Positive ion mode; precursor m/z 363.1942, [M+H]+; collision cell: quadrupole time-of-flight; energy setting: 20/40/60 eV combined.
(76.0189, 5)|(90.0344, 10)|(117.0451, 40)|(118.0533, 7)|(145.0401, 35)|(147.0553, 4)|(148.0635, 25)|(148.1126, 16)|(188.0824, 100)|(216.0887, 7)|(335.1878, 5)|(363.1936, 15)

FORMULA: C20H22N6O
PRECURSOR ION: C20H23N6O+
SMILES: CCc1ccc(C2CNCCN2C(=O)c2cncc(-n3ccnn3)c2)cc1
